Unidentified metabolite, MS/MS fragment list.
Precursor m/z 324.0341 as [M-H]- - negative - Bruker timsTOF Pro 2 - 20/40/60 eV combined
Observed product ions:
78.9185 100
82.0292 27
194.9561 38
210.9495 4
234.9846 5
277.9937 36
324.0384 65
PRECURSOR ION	C13H15BrN3O2-
FRAGMENTS	277.9937 C11H9BrN3O-, 210.9495 C7H4BrN2O-, 194.9561 C7H4BrN2-, 82.0292 C4H4NO-, 78.9185 Br-
FORMULA	C13H16BrN3O2
RDBE	7
SMILES	C1(=O)CCC(C(=O)Nc2cc(Br)ccc2NCC)N1
